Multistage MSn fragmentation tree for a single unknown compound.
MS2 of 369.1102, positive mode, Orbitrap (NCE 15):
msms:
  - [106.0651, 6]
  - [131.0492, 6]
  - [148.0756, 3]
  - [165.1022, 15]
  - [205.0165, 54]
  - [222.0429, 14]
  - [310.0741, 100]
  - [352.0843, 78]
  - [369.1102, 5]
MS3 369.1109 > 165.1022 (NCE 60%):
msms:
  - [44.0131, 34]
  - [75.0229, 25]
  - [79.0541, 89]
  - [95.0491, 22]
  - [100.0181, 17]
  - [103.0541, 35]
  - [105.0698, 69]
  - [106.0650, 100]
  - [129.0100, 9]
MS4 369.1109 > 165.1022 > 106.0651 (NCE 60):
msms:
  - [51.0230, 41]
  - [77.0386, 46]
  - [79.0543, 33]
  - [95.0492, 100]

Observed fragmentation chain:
C19H18ClN4O2+ -(C10H5ClN2O)-> C9H13N2O+ -(C2H5NO)-> C7H8N+
Adduct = [M+H]+
Formula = C19H17ClN4O2
Smiles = Clc1ccccc1-c1[nH]ncc1C(=O)NC(CC(N)=O)c1ccccc1
